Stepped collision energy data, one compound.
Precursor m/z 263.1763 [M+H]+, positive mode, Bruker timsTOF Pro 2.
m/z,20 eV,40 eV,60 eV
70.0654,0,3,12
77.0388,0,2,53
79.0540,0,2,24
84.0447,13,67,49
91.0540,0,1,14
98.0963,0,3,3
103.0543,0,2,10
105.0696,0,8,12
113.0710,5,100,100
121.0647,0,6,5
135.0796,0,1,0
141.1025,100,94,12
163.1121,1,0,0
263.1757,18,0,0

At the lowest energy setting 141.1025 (C7H13N2O+) is the base peak; at the highest, 113.0710 (C5H9N2O+) is.
Formula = C15H22N2O2
Smiles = Cc1cccc(C)c1OCC(C)NC(=O)N1CCC1
